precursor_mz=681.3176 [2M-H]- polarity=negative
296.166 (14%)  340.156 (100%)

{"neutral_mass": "341.1627", "formula": "C20H23NO4", "precursor_ion": "C40H45N2O8-", "smiles": "COc1ccccc1-c1ccc(C(C)NC(=O)C(C)(C)C(=O)O)cc1", "name": "2-[(1-{2'-methoxy-[1,1'-biphenyl]-4-yl}ethyl)carbamoyl]-2,2-dimethylacetic acid", "instrument": "Bruker timsTOF Pro 2", "collision_energy": "20 eV", "ccs": "249.5"}
